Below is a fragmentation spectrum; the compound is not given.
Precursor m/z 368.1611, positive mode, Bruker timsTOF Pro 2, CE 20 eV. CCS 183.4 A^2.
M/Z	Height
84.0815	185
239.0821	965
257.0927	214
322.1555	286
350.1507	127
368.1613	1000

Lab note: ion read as [M+H]+, so M = 368.1611 - 1.0073 = 367.1538 Da.
Against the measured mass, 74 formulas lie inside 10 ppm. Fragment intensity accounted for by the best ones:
C13H21N9O2S -0.2 ppm, 100%
C20H21N3O4 +1.7 ppm, 100%
C10H19F2N9O4 +2.8 ppm, 100%
Tie-break: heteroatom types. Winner C20H21N3O4 (+1.7 ppm, RDBE 12); runner-up C13H21N9O2S needs more element kinds.
Working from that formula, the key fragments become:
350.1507 C20H20N3O3+, loss of water (H2O)
322.1555 C19H20N3O2+, loss of formic acid (or H2O + CO) (CH2O2)
257.0927 C14H13N2O3+, loss of C6H9NO
239.0821 C14H11N2O2+, loss of C6H11NO2
84.0815 C5H10N+, loss of C15H12N2O4; tetrahydropyridinium (piperidine type)
Substructure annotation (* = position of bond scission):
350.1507 *C(=O)C1CCCCN1C(=O)c1cccc(NC(=O)Cc2cccnc2)c1
322.1555 *C1CCCCN1C(=O)c1cccc(NC(=O)Cc2cccnc2)c1
257.0927 *C(=O)Nc1cccc(C(=O)N2CCCCC2C(*)=O)c1
239.0821 *C(=O)c1cccc(NC(=O)Cc2cccnc2)c1
The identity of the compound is O=C(Cc1cccnc1)Nc1cccc(C(=O)N2CCCCC2C(=O)O)c1, formula C20H21N3O4.
